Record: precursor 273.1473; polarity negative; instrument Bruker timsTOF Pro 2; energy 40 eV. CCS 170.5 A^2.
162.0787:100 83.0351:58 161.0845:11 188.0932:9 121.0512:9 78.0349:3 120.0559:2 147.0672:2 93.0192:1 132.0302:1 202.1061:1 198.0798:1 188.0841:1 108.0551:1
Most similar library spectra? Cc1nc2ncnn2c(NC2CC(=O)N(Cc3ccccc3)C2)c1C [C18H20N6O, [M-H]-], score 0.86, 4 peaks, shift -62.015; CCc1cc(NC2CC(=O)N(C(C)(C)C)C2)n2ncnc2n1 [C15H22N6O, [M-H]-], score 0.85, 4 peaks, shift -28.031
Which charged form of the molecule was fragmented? [M-H]-
What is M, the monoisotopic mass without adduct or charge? 274.1542
Formula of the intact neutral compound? C13H18N6O
Key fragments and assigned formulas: 188.0932 C9H10N5-, 162.0787 C7H8N5-, 161.0845 C8H9N4-
rdbe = 8
Structure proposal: CCc1cc(NC2CCN(C)C(=O)C2)n2ncnc2n1
